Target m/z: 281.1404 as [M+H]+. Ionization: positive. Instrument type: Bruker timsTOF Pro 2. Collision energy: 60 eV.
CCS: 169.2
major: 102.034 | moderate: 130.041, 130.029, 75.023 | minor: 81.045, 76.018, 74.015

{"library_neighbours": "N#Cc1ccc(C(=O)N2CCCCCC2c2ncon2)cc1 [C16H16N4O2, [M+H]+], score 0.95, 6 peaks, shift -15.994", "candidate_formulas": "C16H16N4O (+2.5 ppm), C12H22ClFN2O2 (-8.1 ppm), C13H20N4OS (-9.5 ppm); 20 CHNOPSFCl formulas within 10 ppm", "formula": "C16H16N4O", "fragments": "130.041 C7H4N3+; 130.029 C8H4NO+; 102.034 C7H4N+; 76.018 C5H2N+; 75.023 C6H3+", "smiles": "N#Cc1cccc(C(=O)N2CCCC(c3ccn[nH]3)C2)c1"}
